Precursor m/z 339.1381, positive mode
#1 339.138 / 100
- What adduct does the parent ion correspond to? [M+H]+
- Formula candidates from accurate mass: C16H28ClFS2 (+1.0 ppm), C17H18N6S (-1.6 ppm), C10H21F3N2O7 (+2.2 ppm), C13H21ClF2N4O2 (-3.8 ppm); 32 CHNOPSFCl formulas within 5 ppm
- Predicted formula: C17H18N6S
- Instrument: Orbitrap ID-X
- Collision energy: 20% (normalized)
